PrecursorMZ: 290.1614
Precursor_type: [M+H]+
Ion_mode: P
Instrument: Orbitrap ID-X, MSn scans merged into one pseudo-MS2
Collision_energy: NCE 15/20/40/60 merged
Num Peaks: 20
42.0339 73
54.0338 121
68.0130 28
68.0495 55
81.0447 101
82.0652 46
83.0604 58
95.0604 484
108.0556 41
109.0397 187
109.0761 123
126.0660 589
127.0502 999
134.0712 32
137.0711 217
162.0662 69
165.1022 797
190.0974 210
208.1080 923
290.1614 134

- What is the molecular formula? C14H19N5O2
- Suggested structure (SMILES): Cn1cnc(C(=O)NCC2(c3cnn(C)c3)CCCO2)c1
